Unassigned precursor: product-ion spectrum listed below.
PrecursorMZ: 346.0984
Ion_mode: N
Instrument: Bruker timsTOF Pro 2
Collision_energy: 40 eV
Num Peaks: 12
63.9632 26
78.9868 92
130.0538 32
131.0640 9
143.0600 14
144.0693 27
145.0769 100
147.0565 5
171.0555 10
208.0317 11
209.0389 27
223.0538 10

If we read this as [M-H]-, the neutral should be 346.0984 + 1.0073 = 347.1057 Da.
With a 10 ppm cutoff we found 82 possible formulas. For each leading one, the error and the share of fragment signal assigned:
C8H23ClN7O2PS -1.0 ppm, 99%
C15H17N5O3S +1.3 ppm, 100%
C12H18FN5O4S -1.9 ppm, 97%
C13H22N3O4PS -3.4 ppm, 100%
Equal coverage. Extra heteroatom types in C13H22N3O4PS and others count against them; C15H17N5O3S stands (+1.3 ppm, RDBE 10).
Working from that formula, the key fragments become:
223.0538 C10H11N2O2S-, loss of C5H5N3O
209.0389 C9H9N2O2S-, loss of C6H7N3O
145.0769 C9H9N2-, loss of C6H7N3O3S
144.0693 C9H8N2-, loss of C6H8N3O3S
130.0538 C8H6N2-, loss of C7H10N3O3S
78.9868 CH3O2S-, loss of C14H13N5O
63.9632 O2S-, loss of C15H16N5O
Fragment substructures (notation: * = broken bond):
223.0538 *Cn1c(CS(C)(=O)=O)nc2ccccc21
209.0389 *n1c(CS(C)(=O)=O)nc2ccccc21
145.0769 *Cc1nc2ccccc2n1C*
144.0693 *Cc1nc2ccccc2n1C*
Compound: Cn1cc(NC(=O)Cn2c(CS(C)(=O)=O)nc3ccccc32)cn1; Formula: C15H17N5O3S
